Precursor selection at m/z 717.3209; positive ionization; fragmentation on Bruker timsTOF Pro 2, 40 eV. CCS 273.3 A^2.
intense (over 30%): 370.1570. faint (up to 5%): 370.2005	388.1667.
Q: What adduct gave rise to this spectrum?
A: [2M+Na]+
Q: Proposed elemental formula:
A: C18H25N3O2S
